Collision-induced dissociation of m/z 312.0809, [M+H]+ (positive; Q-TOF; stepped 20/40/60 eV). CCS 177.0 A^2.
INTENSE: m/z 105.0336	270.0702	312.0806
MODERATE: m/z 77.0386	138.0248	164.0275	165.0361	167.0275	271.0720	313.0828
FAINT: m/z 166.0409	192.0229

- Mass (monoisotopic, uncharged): 311.0728
- Signature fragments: 105.0336 = benzoyl, 77.0386 = phenyl
- Formula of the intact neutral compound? C16H13N3O2S
- Elucidated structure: CC(=O)Nc1nc2ccc(NC(=O)c3ccccc3)cc2s1
